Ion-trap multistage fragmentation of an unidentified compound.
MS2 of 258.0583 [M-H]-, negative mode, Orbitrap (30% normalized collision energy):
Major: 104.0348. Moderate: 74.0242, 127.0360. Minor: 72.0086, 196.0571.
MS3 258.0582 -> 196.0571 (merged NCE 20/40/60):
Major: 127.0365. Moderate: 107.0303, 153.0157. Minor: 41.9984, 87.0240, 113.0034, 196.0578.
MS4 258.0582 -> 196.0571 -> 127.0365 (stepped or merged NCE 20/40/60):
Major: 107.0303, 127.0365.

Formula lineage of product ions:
C11H10F2NO4- -(CH2O3)-> C10H8F2NO- -(C3H3NO)-> C7H5F2-
1. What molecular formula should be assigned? C11H11F2NO4
2. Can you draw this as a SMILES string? O=C(Cc1ccc(F)c(F)c1)NC(CO)C(=O)O
